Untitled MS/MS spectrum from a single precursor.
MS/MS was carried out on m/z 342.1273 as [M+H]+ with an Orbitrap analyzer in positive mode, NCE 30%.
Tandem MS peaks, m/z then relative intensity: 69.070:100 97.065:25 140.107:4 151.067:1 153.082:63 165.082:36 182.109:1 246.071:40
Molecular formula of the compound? C15H20FN3O3S. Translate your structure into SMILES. CN1c2ccc(F)cc2N(CCNC(=O)C2CCCC2)S1(=O)=O.
